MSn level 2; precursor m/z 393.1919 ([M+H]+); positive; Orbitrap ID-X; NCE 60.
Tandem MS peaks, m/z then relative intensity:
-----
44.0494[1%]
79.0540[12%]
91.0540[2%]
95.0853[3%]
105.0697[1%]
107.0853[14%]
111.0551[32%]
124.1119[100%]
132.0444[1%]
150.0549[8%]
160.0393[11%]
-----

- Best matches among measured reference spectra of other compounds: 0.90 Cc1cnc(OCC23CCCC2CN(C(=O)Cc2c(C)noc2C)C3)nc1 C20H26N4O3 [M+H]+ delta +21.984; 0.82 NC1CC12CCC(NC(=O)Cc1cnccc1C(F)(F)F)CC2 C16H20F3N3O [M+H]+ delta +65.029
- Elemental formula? C22H24N4O3
- Top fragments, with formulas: 160.0393 C9H6NO2+; 124.1119 C8H14N+; 111.0551 C5H7N2O+; 107.0853 C8H11+; 79.0540 C6H7+
- Identify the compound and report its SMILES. Cc1cnc(OCC23CCCC2CN(C(=O)Cc2noc4ccccc24)C3)nc1
